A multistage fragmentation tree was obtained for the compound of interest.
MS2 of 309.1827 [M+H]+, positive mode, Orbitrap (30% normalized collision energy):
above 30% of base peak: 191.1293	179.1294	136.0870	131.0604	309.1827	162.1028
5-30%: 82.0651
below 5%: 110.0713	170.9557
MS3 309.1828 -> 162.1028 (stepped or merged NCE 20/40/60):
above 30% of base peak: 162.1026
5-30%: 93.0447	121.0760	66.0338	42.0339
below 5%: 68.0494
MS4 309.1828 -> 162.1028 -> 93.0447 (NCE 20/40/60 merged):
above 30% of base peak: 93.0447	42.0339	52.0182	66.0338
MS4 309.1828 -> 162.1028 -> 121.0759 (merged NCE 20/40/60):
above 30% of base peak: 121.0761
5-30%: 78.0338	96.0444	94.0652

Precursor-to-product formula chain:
C17H21N6+ -(C8H9N3)-> C9H12N3+ -(C4H7N)-> C5H5N2+
C17H21N6+ -(C8H9N3)-> C9H12N3+ -(C2H3N)-> C7H9N2+
Neutral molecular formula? C17H20N6. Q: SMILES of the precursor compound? c1cnc(C)nc1N1CCN(Cc2nc3ccccc3[nH]2)CC1.
